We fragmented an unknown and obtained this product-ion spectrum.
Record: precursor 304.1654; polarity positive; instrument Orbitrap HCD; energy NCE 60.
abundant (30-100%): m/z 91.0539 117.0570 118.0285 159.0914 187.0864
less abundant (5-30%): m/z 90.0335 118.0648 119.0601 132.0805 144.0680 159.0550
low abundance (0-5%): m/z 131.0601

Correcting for [M+H]+, the parent compound comes out at 304.1654 - 1.0073 = 303.1581 Da.
A 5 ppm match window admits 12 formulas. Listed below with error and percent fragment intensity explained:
C14H23F2N3S +0.2 ppm, 42%
C16H21N3O3 -0.6 ppm, 100%
C9H21N9OS -2.8 ppm, 42%
C10H22N7O2P +2.8 ppm, 72%
C9H18FN9O2 +4.5 ppm, 83%
C16H21N3O3 explains the most fragment signal, so it is taken as the formula (-0.6 ppm, 8 rings plus double bonds).
How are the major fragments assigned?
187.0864 C11H11N2O+, loss of C5H11NO2
159.0914 C10H11N2+, loss of C6H11NO3
159.0550 C9H7N2O+, loss of C7H15NO2
132.0805 C9H10N+, loss of C7H12N2O3
119.0601 C7H7N2+, loss of C9H15NO3
118.0648 C8H8N+, loss of C8H14N2O3
118.0285 C7H4NO+, loss of C9H18N2O2
117.0570 C8H7N+, loss of C8H15N2O3
90.0335 C6H4N+, loss of C10H18N2O3
Possible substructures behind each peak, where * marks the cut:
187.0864 *C(=O)c1ccc(N2CCC(C)=N2)cc1
159.0914 *c1ccc(N2CCC(C)=N2)cc1
118.0285 *NC(=O)c1ccc(*)cc1
Verdict: COC(=O)CCCNC(=O)c1ccc(N2CCC(C)=N2)cc1 (formula C16H21N3O3).
